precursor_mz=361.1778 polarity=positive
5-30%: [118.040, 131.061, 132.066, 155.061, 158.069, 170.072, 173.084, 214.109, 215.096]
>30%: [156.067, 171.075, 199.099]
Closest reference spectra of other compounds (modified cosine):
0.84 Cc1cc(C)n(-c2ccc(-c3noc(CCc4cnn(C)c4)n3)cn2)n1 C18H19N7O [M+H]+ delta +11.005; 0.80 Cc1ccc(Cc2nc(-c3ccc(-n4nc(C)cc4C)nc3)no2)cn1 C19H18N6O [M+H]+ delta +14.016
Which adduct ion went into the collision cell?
[M+H]+
What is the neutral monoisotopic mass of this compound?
360.1699
Possible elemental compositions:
C20H20N6O (+1.8 ppm), C14H30F2N2O2S2 (-3.2 ppm), C11H23F3N6O4 (-7.7 ppm), C12H21FN8O4 (+9.8 ppm); 66 CHNOPSFCl formulas within 10 ppm
Which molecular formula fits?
C20H20N6O
Proposed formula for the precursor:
C20H21N6O+
Write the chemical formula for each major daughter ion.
214.109 C11H12N5+; 170.072 C10H8N3+; 156.067 C10H8N2+; 155.061 C10H7N2+; 118.040 C6H4N3+
Equivalents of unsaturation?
14
Propose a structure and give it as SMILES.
Cc1cc(C)n(-c2ccc(-c3noc(C(C)(C)c4cccnc4)n3)cn2)n1
Instrument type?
Bruker timsTOF Pro 2
CE:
60 eV
CCS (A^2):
198.6
